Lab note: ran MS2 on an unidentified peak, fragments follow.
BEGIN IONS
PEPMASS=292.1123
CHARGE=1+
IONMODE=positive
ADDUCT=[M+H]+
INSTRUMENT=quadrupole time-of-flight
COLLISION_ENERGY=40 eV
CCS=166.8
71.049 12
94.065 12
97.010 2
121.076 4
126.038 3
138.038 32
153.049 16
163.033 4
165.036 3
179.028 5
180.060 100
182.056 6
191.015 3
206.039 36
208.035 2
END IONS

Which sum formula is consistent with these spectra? C14H17N3O2S. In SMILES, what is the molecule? c1(-c2cccn2C)csc(NC(=O)CC2CCCO2)n1.
